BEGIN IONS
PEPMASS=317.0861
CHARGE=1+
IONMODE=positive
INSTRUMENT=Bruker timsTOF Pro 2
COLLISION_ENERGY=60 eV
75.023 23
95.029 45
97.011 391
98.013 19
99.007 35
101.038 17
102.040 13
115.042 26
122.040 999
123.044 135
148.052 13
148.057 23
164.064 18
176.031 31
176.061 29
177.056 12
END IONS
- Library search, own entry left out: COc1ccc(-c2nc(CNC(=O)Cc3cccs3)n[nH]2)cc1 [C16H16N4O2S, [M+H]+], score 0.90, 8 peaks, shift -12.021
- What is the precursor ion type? [M+H]+
- Theoretical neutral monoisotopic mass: 316.0794
- Give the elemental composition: C15H13FN4OS
- Assigned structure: [nH]1nc(-c2ccc(F)cc2)nc1CNC(=O)Cc1cccs1
